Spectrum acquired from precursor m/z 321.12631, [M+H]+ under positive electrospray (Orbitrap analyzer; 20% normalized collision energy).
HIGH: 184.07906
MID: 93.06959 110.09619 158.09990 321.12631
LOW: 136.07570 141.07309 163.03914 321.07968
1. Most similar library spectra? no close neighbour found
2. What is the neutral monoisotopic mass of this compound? 320.1195
3. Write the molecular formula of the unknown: C16H20N2O3S
4. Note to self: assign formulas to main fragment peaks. 184.07906 C9H14NOS+; 158.09990 C8H16NS+; 141.07309 C8H13S+; 110.09619 C7H12N+; 93.06959 C7H9+
5. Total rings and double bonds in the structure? 8
6. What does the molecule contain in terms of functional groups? urea; thioether; benzene ring; piperidine; pyrrolidine
7. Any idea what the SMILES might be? N(C(=O)N1C2CCC1CC(SC)C2)c1ccc2c(c1)OCO2
